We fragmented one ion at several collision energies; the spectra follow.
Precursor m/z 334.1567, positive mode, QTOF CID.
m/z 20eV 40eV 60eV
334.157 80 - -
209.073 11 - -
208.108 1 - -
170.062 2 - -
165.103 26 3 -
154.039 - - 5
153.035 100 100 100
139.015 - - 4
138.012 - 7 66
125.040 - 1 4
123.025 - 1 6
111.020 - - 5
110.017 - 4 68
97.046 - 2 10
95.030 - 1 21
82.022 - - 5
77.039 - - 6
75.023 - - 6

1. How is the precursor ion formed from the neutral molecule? [M+H]+
2. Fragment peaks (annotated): 153.035 C8H6FO2+; 97.046 C6H6F+; 95.030 C6H4F+
3. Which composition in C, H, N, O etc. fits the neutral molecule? C17H20FN3O3
4. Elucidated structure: COc1cccc(F)c1C(=O)NC1CCC(Cc2nnc(C)o2)C1
5. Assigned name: 2-fluoro-6-methoxy-N-[(1S,3R)-3-[(5-methyl-1,3,4-oxadiazol-2-yl)methyl]cyclopentyl]benzamide
